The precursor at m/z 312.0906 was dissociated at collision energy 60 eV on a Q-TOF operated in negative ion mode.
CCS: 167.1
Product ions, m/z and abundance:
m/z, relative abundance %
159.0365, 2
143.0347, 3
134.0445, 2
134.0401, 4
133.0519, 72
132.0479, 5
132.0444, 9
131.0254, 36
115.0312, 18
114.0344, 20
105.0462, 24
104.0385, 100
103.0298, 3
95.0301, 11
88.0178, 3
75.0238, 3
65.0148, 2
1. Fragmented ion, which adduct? [M-H]-
2. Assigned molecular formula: C15H12FN5O2
3. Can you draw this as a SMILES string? O=C(CNC(=O)c1cccc(F)c1)Nc1ccc2[nH]nnc2c1
